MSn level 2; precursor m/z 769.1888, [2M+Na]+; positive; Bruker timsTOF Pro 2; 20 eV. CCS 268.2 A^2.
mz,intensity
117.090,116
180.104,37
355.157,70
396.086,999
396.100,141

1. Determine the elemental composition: C19H19NO5S
2. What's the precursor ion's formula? C38H38N2NaO10S2+
3. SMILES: O=C(O)C1CCCN1C(=O)c1ccc(S(=O)(=O)Cc2ccccc2)cc1
